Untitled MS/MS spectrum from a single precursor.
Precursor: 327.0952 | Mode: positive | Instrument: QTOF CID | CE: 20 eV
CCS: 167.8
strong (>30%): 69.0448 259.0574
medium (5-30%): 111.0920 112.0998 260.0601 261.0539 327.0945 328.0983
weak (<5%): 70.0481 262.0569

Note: [M+H]+ assumed; M = 327.0952 - 1.0073 = 326.0879 Da.
82 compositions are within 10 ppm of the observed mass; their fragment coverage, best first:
C13H18N4O2S2 +2.5 ppm, 96%
C11H23N2O3PS2 -2.6 ppm, 96%
C9H14F3N6O2P +3.5 ppm, 96%
C12H20ClFN2O3S +3.7 ppm, 96%
C11H20FN2O4PS +4.2 ppm, 96%
Rather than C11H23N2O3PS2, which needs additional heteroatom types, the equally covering C13H18N4O2S2 is selected (+2.5 ppm, RDBE 7).
Diagnostic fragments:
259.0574 C10H15N2O2S2+, loss of C3H4N2
112.0998 C6H12N2+, loss of C7H7N2O2S2
111.0920 C6H11N2+, loss of C7H8N2O2S2
69.0448 C3H5N2+, loss of C10H14N2O2S2
Solution: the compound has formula C13H18N4O2S2 and SMILES CCN1CCN(S(=O)(=O)c2cccs2)CC1c1ncc[nH]1.
Note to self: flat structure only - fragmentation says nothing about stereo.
